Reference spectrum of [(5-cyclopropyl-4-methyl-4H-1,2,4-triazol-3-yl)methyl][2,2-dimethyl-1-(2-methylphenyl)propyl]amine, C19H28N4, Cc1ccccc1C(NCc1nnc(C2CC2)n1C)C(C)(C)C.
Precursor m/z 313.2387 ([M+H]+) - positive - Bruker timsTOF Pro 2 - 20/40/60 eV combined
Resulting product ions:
Abundant (>30%)	105.0703 [C8H9+]; 119.0858 [C9H11+]; 124.0874 [C6H10N3+]; 136.0873 [C7H10N3+]; 153.1139 [C7H13N4+]
Less abundant (5-30%)	77.0387 [C6H5+]; 79.0542 [C6H7+]; 91.0545 [C7H7+]; 103.0545 [C8H7+]; 161.1330 [C12H17+]; 313.2388 [C19H29N4+]
Low abundance (<5%)	68.0497; 82.0653 [C5H8N+]; 83.0604; 117.0704 [C9H9+]
